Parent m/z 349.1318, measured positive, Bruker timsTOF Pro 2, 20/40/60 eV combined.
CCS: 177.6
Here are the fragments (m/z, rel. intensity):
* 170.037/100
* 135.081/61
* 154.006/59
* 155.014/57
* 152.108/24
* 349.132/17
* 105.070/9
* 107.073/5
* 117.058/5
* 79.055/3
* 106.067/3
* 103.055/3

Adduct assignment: [M+H]+
Elemental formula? C18H21ClN2O3
Structure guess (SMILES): COc1ccc(CCNC(=O)CNc2cc(Cl)ccc2OC)cc1
